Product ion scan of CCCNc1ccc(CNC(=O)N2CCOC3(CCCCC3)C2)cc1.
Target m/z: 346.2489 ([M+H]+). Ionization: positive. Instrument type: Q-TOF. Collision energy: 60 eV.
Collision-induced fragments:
productMz = [70.0286, 77.0387, 79.0550, 91.0547, 93.0580, 93.0694, 94.0655, 95.0859, 106.0658, 108.0818, 113.0963, 116.0621, 118.0658, 120.0817, 132.0810, 133.0894, 146.0976, 148.1125]
h = [0.04, 0.07, 0.05, 0.25, 0.05, 0.03, 0.17, 0.13, 0.48, 0.03, 0.04, 0.05, 1.00, 0.16, 0.24, 0.45, 0.07, 0.80]
label = ["C3H4NO+", "C6H5+", "C6H7+", "C7H7+", "C6H7N+", "C7H9+", "C6H8N+", "C7H11+", "C7H8N+", "C7H10N+", "C7H13O+", "C9H8+", "C8H8N+", "C8H10N+", "C9H10N+", "C9H11N+", "C10H12N+", "C10H14N+"]
Collision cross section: 190.3
